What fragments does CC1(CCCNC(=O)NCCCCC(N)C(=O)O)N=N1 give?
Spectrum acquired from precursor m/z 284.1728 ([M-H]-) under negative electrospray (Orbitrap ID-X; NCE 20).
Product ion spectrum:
strong (>30%): 145.0981
medium (5-30%): 41.9981 127.0874 171.0775
weak (<5%): 128.0715 284.1728
